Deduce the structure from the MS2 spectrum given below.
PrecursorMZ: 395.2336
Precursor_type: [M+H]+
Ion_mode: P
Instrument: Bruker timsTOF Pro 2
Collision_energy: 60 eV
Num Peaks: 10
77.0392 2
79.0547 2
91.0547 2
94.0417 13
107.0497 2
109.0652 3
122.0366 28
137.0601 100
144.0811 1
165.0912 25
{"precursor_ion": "C24H31N2O3+", "formula": "C24H30N2O3", "name": "1-(2-{1-[(3-ethoxy-4-methoxyphenyl)methyl]-2,3-dihydro-1H-indol-3-yl}ethyl)pyrrolidin-2-one", "smiles": "CCOc1cc(CN2CC(CCN3CCCC3=O)c3ccccc32)ccc1OC"}
